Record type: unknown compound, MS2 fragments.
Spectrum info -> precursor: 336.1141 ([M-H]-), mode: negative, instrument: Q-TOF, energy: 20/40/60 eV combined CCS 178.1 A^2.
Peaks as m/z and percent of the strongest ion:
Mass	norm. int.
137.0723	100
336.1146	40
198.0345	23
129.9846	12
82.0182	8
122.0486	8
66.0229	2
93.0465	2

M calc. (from [M-H]-): 336.1141 + 1.0073 = 337.1214 Da
Taking C14H19N5O3S from the 62 candidates at 10 ppm (+1.5 ppm error, RDBE 8).
Assigned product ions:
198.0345 C7H8N3O2S-, loss of C7H10N2O
137.0723 C7H9N2O-, loss of C7H9N3O2S
Matched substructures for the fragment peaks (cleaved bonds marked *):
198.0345 *C1CCN(S(=O)(=O)c2c[nH]cn2)C1
137.0723 *Oc1cccnc1N(C)C
We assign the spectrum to 3-{[(3S)-1-(1H-imidazole-4-sulfonyl)pyrrolidin-3-yl]oxy}-N,N-dimethylpyridin-2-amine, formula C14H19N5O3S, SMILES CN(C)c1ncccc1OC1CCN(S(=O)(=O)c2c[nH]cn2)C1.
